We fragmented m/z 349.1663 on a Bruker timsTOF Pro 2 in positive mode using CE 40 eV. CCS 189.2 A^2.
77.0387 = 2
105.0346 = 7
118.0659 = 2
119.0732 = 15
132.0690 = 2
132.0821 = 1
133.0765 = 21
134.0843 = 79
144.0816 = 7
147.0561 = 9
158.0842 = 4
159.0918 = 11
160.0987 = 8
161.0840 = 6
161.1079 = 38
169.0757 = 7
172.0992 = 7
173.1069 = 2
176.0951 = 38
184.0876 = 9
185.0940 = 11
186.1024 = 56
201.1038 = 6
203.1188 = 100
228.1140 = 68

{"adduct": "[M+H]+", "candidate_formulas": "C20H20N4O2 (+1.1 ppm), C14H26Cl2N6 (-1.7 ppm), C14H24F4O5 (+8.7 ppm), C17H30ClO3P (-8.9 ppm), C15H18F2N8 (-9.3 ppm); 62 CHNOPSFCl formulas within 10 ppm", "formula": "C20H20N4O2", "smiles": "c1ccc(-c2nnc(C(C)Nc3ccc4c(c3)CCN4C(C)=O)o2)cc1"}
